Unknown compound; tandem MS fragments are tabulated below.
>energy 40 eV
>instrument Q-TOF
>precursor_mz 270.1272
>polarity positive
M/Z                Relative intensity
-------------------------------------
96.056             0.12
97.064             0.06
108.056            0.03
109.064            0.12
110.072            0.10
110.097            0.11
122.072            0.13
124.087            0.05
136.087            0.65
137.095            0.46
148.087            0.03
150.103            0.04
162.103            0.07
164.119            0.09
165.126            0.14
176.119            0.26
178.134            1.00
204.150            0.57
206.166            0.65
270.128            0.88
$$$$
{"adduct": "[M+H]+", "neutral_losses": "O2S (sulfur dioxide) to 206.166", "formula": "C12H19N3O2S", "name": "3-(cyclopentylmethyl)-5H,6H,8H,9H-7lambda6-[1,2,4]triazolo[4,3-d][1,4]thiazepine-7,7-dione", "smiles": "O=S1(=O)CCc2nnc(CC3CCCC3)n2CC1"}
